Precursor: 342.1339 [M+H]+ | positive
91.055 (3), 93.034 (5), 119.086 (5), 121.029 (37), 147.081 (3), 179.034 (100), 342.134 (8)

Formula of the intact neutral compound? C19H19NO5
Exercise: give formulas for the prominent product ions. 179.034 C9H7O4+; 121.029 C7H5O2+; 93.034 C6H5O+
Which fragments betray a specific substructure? 91.055 = benzyl/tropylium
Canonical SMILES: Cc1cccc2c1CC(NC(=O)c1ccc(OCC(=O)O)cc1)CO2
MS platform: Bruker timsTOF Pro 2
Energy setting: 20/40/60 eV combined
Collision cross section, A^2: 186.5
